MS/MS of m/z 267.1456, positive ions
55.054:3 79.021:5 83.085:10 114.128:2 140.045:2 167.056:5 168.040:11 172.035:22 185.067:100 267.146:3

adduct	[M+H]+
neutral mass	266.1379
formula	C12H18N4O3
precursor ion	C12H19N4O3+
smiles	CN(C(=O)c1[nH]c(=O)[nH]c(=O)c1N)C1CCCCC1
instrument	Orbitrap ID-X
collision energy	NCE 20%
